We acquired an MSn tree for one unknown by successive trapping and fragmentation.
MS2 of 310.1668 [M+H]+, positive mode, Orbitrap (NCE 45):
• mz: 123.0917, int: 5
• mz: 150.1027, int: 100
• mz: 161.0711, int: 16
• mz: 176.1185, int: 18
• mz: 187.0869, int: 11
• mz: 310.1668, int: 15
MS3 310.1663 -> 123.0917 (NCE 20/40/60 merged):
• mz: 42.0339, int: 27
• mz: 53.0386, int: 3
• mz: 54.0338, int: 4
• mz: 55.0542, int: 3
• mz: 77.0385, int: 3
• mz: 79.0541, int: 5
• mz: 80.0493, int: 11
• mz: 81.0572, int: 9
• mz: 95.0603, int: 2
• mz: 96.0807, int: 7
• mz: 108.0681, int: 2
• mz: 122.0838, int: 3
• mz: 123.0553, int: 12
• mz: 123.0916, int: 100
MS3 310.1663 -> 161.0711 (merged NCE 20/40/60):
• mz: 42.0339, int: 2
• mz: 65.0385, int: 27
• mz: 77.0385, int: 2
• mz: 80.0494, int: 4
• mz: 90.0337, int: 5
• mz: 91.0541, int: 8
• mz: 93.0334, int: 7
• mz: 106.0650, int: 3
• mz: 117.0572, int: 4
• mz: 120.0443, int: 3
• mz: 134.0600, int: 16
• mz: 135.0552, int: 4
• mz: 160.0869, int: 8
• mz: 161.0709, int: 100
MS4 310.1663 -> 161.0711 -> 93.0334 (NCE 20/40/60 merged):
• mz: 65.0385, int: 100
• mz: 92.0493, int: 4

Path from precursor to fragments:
C17H20N5O+ -(C8H11N3)-> C9H9N2O+
Q: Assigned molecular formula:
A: C17H19N5O
Q: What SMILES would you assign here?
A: n1cnc(N2CCN(c3nc4ccccc4o3)CC2)c(C)c1C
